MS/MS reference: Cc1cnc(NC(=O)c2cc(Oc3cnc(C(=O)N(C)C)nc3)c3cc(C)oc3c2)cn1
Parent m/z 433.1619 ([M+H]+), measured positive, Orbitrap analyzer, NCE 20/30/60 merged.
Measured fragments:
342.108: 100; 119.085: 42; 129.033: 40 [C9H5O+]; 225.066: 31 [C13H9N2O2+]; 120.089: 24; 44.049: 18 [C2H6N+]; 135.080: 15; 107.085: 14; 253.061: 12 [C14H9N2O3+]; 136.083: 10; 296.104: 9 [C16H14N3O3+]; 197.071: 9 [C12H9N2O+]; 271.072: 9; 433.162: 8 [C22H21N6O4+]; 198.055: 8; 170.060: 7
